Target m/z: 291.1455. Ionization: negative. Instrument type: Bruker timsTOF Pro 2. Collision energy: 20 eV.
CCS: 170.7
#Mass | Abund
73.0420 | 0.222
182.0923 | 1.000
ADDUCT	[M-H]-
FORMULA	C14H20N4O3
GROUPS	urea
SMILES	Cc1noc(C)c1CNC(=O)N(C)Cc1c(C)noc1C
